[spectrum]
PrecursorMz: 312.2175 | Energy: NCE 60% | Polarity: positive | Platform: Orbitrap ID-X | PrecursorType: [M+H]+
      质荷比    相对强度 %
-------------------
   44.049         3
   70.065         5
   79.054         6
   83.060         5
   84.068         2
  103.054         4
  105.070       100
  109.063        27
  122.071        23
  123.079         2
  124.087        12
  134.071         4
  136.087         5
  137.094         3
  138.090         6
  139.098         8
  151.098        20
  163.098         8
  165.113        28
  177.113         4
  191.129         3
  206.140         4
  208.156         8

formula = C18H25N5
smiles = CC(c1ccccc1)N1CCN(c2ccc(N(C)C)nn2)CC1
name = N,N-dimethyl-6-[4-(1-phenylethyl)piperazin-1-yl]pyridazin-3-amine
